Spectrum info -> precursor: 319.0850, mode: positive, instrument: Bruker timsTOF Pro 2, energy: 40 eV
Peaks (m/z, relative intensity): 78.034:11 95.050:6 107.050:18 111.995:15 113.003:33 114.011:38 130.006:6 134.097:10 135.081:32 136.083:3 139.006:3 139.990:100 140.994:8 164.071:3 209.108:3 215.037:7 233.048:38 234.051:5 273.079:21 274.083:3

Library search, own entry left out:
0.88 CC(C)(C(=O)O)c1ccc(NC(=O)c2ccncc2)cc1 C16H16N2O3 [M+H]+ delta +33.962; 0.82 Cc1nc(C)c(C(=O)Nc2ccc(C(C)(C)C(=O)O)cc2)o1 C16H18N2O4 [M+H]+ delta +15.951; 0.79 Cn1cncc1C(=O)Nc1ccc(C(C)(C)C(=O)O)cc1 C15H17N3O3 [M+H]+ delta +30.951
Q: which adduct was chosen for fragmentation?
[M+H]+
Which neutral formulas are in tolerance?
C16H15ClN2O3 (+1.9 ppm), C12H16F2N4S2 (-2.3 ppm), C10H16ClN6O2P (+5.1 ppm), C9H14N6O5S (+9.7 ppm); 75 CHNOPSFCl formulas within 10 ppm
Formula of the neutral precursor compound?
C16H15ClN2O3
Best-matching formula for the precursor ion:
C16H16ClN2O3+
For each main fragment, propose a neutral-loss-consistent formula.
273.079 C15H14ClN2O+; 233.048 C12H10ClN2O+; 139.990 C6H3ClNO+; 135.081 C9H11O+; 114.011 C5H5ClN+
Proposed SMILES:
CC(C)(C(=O)O)c1ccc(NC(=O)c2ccncc2Cl)cc1
Name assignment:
2-[4-(3-chloropyridine-4-amido)phenyl]-2-methylpropanoic acid
